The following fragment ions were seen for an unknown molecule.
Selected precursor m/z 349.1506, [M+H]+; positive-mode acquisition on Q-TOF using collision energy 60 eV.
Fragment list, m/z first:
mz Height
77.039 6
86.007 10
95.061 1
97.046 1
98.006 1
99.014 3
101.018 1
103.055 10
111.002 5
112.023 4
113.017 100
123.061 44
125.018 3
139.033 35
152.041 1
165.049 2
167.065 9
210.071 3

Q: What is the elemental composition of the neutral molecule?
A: C17H21FN4OS
Q: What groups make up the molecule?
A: aniline nitrogen, urea, benzene ring, piperidine, thiazole, aryl fluoride
Q: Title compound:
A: 3-[(3-fluoro-4-methylphenyl)methyl]-1-[1-(1,3-thiazol-2-yl)piperidin-4-yl]urea
Q: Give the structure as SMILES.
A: Cc1ccc(CNC(=O)NC2CCN(c3nccs3)CC2)cc1F
